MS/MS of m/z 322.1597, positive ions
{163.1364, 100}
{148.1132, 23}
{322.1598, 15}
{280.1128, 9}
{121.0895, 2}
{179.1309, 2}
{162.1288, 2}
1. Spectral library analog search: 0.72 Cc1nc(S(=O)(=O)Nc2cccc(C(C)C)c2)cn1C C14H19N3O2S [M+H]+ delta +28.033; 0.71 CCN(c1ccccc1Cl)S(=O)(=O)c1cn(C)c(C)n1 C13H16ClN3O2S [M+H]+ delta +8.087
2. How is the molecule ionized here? [M+H]+
3. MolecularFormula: C16H23N3O2S
4. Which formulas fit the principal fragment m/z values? 280.1128 C13H18N3O2S+, 163.1364 C11H17N+, 148.1132 C10H14N+
5. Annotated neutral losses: C3H6 (propene) to 280.1128
6. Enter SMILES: Cc1ccc(C)c(N(C(C)C)S(=O)(=O)c2cn(C)c(C)n2)c1
7. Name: N-(2,5-dimethylphenyl)-1,2-dimethyl-N-(propan-2-yl)-1H-imidazole-4-sulfonamide
8. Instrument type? Bruker timsTOF Pro 2
9. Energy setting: 20 eV
